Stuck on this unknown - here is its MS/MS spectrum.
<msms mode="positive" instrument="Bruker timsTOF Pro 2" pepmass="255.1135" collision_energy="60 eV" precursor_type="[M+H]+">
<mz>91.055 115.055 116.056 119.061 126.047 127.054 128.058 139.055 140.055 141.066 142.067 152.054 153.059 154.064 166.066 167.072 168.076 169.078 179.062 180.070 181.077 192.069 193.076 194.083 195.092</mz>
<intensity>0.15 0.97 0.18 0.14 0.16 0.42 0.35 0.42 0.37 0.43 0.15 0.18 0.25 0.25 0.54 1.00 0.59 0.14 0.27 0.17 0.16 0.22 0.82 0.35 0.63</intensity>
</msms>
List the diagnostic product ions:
91.055 = benzyl/tropylium
Neutral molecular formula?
C15H14N2O2
RDBE:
10
Structure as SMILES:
C(=C(C)c1cnccn1)c1ccc(C(=O)OC)cc1
